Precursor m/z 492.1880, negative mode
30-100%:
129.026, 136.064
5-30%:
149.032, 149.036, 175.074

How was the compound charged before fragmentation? [M+HCOO]-. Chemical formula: C22H24F3N5O2. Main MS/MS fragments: 149.036 C7H5N2O2-, 129.026 C5H3F2N2-. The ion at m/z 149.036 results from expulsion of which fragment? C16H20F3N3O2. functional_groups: amide; benzene ring; morpholine; pyrazole; trifluoromethyl. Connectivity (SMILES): Cc1nn(Cc2ccccc2)c(C)c1C1COCCN1C(=O)Cn1ccc(C(F)(F)F)n1. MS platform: Bruker timsTOF Pro 2. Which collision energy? 60 eV. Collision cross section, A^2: 221.9.
